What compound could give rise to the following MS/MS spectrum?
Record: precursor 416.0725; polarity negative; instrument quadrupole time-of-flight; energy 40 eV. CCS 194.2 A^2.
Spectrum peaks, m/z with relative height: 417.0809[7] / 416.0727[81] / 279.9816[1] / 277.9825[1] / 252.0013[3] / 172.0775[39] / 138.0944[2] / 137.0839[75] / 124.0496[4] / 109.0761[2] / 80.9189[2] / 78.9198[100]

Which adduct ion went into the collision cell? [M-H]-
Proposed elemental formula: C18H20BrN5O2
Which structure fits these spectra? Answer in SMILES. O=C(Nc1nnc2n1CCCC2)C1CCCN1C(=O)c1ccc(Br)cc1
